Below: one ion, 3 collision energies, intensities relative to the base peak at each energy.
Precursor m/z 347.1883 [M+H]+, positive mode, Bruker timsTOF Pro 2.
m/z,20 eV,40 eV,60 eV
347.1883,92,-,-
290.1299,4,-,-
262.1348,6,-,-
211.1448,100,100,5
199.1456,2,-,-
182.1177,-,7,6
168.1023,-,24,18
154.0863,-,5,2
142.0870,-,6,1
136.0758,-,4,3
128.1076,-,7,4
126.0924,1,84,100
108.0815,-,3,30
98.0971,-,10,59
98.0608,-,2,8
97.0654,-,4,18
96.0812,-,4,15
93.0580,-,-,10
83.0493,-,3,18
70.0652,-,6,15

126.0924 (C7H12NO+) becomes the base peak at high energy, while 211.1448 (C11H19N2O2+) holds that role at low energy.
{"fragments": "211.1448 C11H19N2O2+; 168.1023 C9H14NO2+; 126.0924 C7H12NO+; 98.0971 C6H12N+; 97.0654 C6H9O+; 96.0812 C6H10N+; 83.0493 C5H7O+; 70.0652 C4H8N+", "formula": "C18H23FN4O2", "smiles": "O=C(NC1CC1)C(O)C1CCN(Cc2nc3c(F)cccc3[nH]2)CC1"}
